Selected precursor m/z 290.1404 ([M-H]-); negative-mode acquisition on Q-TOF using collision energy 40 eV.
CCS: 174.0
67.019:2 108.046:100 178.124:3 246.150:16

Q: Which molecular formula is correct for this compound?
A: C16H21NO4
Q: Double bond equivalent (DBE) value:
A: 7
Q: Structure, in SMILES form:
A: O=C(CCC1CCCCC1)Nc1ccc(C(=O)O)c(O)c1
